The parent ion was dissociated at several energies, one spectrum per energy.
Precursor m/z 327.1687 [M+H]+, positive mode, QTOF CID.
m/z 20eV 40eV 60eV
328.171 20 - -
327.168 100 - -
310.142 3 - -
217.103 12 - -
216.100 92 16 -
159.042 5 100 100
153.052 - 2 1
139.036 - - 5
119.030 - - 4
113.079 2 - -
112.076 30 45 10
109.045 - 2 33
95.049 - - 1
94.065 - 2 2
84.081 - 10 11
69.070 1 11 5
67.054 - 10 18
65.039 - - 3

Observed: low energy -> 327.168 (C17H22F3N2O+) base peak; high energy -> 159.042 (C8H6F3+) base peak.
FORMULA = C17H21F3N2O
SMILES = NC1CCC(C(=O)N(Cc2ccc(C(F)(F)F)cc2)C2CC2)C1
NAME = 3-amino-N-cyclopropyl-N-{[4-(trifluoromethyl)phenyl]methyl}cyclopentane-1-carboxamide
